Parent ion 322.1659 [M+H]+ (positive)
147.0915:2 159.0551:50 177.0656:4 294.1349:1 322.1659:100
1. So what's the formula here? C18H19N5O
2. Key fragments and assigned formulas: 159.0551 C9H7N2O+
3. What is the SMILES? Cn1nc(C(=O)N2CCC(Nc3cccnc3)C2)c2ccccc21
4. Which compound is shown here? N-[1-(1-METHYL-1H-INDAZOLE-3-CARBONYL)PYRROLIDIN-3-YL]PYRIDIN-3-AMINE
5. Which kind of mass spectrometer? Orbitrap ID-X
6. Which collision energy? 20% (normalized)
